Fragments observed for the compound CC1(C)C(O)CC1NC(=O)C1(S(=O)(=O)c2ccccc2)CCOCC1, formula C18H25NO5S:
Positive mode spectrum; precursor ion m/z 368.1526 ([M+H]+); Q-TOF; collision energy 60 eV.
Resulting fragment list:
dominant (above 30% of base peak) | 98.0608 / 125.0066 / 97.0117
intermediate (5-30%) | 81.0716 / 79.0558 / 83.0503 / 77.0402 / 112.0530 / 84.0577 / 81.0349 / 196.1370
minor (below 5%) | 70.0669 / 145.0886 / 118.0653 / 82.0296 / 80.0505
